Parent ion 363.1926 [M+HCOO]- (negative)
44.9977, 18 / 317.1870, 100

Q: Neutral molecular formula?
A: C18H26N2O3
Q: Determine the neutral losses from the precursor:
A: CH2O2 (formic acid from the adduct) to 317.1870
Q: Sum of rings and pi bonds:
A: 7
Q: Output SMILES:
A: Cc1cc(CCNC(=O)N2CCC3(CCOC3)C2)cc(C)c1O
Q: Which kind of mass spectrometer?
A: Orbitrap ID-X
Q: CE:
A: 20% (normalized)
